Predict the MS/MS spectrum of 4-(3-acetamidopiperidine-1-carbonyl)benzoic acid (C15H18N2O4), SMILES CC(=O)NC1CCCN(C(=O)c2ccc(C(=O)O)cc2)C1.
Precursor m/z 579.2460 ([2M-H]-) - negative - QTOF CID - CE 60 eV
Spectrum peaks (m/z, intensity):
strong (>30%): 289.120 [C15H17N2O4-] 203.119 [C12H15N2O-] 245.129 [C14H17N2O2-] 186.093 [C12H12NO-]
medium (5-30%): 120.046 [C7H6NO-]
weak (<5%): 124.076 [C7H10NO-]
Ion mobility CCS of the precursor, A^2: 234.4
